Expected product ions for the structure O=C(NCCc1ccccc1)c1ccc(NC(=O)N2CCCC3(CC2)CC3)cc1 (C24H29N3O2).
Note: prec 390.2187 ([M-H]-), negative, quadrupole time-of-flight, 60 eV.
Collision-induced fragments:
298.1608 3
267.1122 3
242.1423 57 C15H18N2O-
239.1232 3
237.0817 3 C15H11NO2-
161.0403 8
161.0352 20 C8H5N2O2-
147.0588 4 C8H7N2O-
143.0255 2 C8H3N2O-
135.0559 44 C7H7N2O-
118.0304 63 C7H4NO-
117.0472 5 C7H5N2-
115.0280 3
92.0502 100 C6H6N-
91.0556 5 C7H7-
75.0228 6 C6H3-
Ion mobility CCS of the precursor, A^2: 213.4
